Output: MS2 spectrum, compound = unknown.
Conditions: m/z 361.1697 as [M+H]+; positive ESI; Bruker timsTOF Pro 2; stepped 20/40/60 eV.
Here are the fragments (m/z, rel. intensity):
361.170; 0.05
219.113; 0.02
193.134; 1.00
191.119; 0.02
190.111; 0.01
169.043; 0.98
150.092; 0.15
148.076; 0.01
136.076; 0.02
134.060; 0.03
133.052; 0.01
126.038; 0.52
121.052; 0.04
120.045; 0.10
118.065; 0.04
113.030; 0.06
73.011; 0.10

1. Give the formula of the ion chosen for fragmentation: C18H25N4O2S+
2. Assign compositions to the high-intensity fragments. 193.134 C11H17N2O+; 169.043 C7H9N2OS+; 126.038 C6H8NS+
3. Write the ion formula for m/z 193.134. C11H17N2O+
4. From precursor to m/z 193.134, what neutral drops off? C7H8N2OS
5. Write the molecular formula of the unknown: C18H24N4O2S
6. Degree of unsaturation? 9
7. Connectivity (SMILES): COc1ccccc1N1CCN(C(=O)NCCc2ncc(C)s2)CC1
8. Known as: 4-(2-methoxyphenyl)-N-[2-(5-methyl-1,3-thiazol-2-yl)ethyl]piperazine-1-carboxamide
